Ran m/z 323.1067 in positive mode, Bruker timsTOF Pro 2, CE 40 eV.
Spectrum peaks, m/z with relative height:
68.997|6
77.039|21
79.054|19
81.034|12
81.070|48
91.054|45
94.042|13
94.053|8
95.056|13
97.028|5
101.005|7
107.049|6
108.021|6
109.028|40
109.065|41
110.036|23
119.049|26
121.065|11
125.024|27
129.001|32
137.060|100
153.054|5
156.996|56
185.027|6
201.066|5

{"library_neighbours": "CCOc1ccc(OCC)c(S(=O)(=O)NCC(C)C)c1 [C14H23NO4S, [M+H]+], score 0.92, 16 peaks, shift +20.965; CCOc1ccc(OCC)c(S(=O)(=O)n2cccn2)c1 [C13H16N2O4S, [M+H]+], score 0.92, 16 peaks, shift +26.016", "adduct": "[M+H]+", "candidate_formulas": "C7H20ClFN6O3S (+1.3 ppm), C8H15F5N6S (-1.5 ppm), C15H18N2O4S (+2.2 ppm), C17H20Cl2N2 (-2.9 ppm); 71 CHNOPSFCl formulas within 10 ppm", "formula": "C15H18N2O4S", "fragments": "137.060 C8H9O2+, 121.065 C8H9O+, 119.049 C8H7O+, 109.065 C7H9O+, 107.049 C7H7O+, 94.053 C5H6N2+, 91.054 C7H7+, 77.039 C6H5+", "smiles": "CCOc1ccc(OCC)c(S(=O)(=O)Nc2ccccn2)c1"}
